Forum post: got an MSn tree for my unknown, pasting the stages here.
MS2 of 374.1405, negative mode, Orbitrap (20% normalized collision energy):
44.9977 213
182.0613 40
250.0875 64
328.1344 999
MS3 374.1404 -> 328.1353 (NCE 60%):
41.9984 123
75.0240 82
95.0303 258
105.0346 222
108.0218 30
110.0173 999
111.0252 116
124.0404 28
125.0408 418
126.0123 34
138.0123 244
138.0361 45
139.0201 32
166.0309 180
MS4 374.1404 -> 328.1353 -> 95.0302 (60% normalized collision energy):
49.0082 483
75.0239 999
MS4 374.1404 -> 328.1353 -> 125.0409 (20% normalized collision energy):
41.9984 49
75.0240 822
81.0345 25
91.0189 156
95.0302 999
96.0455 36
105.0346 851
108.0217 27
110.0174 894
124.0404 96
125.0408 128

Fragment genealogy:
C20H21FNO5- -(CH2O2)-> C19H19FNO3- -(C13H15NO3)-> C6H4F-
C20H21FNO5- -(CH2O2)-> C19H19FNO3- -(C12H13NO2)-> C7H6FO-
ADDUCT	[M+HCOO]-
FORMULA	C19H20FNO3
SMILES	Fc1cc(C(=O)NCC(O)(c2ccccc2)C2CC2)ccc1OC
